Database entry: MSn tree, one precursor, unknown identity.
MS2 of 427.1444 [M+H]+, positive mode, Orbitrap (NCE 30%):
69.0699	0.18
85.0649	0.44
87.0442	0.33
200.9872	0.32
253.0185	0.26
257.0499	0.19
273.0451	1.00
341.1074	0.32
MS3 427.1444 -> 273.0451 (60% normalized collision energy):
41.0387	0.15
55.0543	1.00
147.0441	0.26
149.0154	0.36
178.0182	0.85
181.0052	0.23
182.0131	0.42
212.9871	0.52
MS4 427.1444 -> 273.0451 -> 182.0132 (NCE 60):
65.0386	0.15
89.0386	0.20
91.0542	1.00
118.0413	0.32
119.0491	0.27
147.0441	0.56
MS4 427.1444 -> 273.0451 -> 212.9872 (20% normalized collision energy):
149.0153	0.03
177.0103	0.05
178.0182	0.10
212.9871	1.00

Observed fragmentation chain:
C22H29Cl2O4+ -(C9H14O2)-> C13H15Cl2O2+ -(C4H8Cl)-> C9H7ClO2+
C22H29Cl2O4+ -(C9H14O2)-> C13H15Cl2O2+ -(C3H8O)-> C10H7Cl2O+
Q: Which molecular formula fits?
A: C22H28Cl2O4
Q: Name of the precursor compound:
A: DCPIB
Q: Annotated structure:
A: CCCCC1(C2CCCC2)Cc2cc(OCCCC(=O)O)c(Cl)c(Cl)c2C1=O
